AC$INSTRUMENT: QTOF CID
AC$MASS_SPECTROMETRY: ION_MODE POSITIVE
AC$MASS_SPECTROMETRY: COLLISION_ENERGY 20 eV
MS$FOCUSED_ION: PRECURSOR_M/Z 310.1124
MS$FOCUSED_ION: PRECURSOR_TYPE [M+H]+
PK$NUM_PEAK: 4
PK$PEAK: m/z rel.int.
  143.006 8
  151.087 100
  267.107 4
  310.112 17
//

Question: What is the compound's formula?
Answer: C15H17ClFN3O
Question: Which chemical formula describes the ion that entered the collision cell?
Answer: C15H18ClFN3O+
Question: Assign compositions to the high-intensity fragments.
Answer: 151.087 C8H11N2O+; 143.006 C7H5ClF+
Question: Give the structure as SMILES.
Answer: CC(C)c1cc(C(=O)NCc2c(F)cccc2Cl)nn1C
